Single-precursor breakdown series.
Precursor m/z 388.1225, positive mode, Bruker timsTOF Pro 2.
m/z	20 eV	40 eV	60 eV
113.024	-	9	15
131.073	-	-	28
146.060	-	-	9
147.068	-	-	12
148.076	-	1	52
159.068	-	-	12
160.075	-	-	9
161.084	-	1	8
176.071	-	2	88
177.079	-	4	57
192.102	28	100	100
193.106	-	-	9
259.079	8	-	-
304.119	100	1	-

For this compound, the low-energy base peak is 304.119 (C16H18NO5+) and the high-energy base peak is 192.102 (C11H14NO2+).
Anyone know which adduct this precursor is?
[M+H]+
Main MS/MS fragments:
304.119 C16H18NO5+, 192.102 C11H14NO2+, 177.079 C10H11NO2+, 176.071 C10H10NO2+, 159.068 C10H9NO+, 148.076 C9H10NO+, 147.068 C9H9NO+, 131.073 C9H9N+
Determine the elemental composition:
C20H21NO5S
Predicted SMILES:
COc1cc2c(cc1OC)C(c1cccs1)N(C(=O)C1CC1C(=O)O)CC2
